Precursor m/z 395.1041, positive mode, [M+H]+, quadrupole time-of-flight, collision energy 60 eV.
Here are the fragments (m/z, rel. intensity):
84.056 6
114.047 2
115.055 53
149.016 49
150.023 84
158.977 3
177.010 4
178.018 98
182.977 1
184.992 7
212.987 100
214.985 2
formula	C18H20Cl2N4O2
smiles	COC1CC(c2nncn2C)N(CC2=Cc3cc(Cl)cc(Cl)c3OC2)C1
